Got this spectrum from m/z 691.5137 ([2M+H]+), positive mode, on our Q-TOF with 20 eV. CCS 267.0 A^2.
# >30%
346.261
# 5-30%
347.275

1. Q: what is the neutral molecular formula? C19H31N5O
2. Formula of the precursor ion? C38H63N10O2+
3. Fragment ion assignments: 346.261 C19H32N5O+
